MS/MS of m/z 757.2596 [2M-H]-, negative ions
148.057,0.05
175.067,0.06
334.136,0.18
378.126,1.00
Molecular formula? C21H18FN3O3. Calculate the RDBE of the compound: 14. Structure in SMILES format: Cc1cc(F)ccc1-n1ccc(C(=O)N2Cc3ccccc3CC2C(=O)O)n1. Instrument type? Bruker timsTOF Pro 2. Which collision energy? 40 eV. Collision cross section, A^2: 260.2.
